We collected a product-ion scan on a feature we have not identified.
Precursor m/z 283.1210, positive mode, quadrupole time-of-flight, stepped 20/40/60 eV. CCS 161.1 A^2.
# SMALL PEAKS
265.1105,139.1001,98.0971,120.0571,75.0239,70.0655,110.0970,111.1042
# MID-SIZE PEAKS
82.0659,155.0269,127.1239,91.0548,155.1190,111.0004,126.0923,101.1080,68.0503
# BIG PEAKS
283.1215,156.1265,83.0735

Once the [M+H]+ adduct is accounted for, M = 283.1210 - 1.0073 = 282.1137 Da.
Accurate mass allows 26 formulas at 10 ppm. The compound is C14H19ClN2O2 (+0.8 ppm, 6 rings plus double bonds).
With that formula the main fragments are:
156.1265 C8H16N2O+, loss of C6H4ClO
155.1190 C8H15N2O+, loss of C6H5ClO
155.0269 C8H8ClO+, loss of C6H12N2O
127.1239 C7H15N2+, loss of C7H5ClO2
126.0923 C7H12NO+, loss of C7H8ClNO
111.0004 C6H4Cl+, loss of C8H16N2O2
91.0548 C7H7+, loss of C7H13ClN2O2
83.0735 C5H9N+, loss of C9H11ClNO2
82.0659 C5H8N+, loss of C9H12ClNO2
Observed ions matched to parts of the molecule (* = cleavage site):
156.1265 *C(C)C(=O)N1CCC(CN)C1
155.1190 *C(C)C(=O)N1CCC(CN)C1
155.0269 *C(C)Oc1ccccc1Cl
126.0923 *C1CCN(C(=O)C(*)C)C1
Conclusion: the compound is CC(Oc1ccccc1Cl)C(=O)N1CCC(CN)C1, formula C14H19ClN2O2.
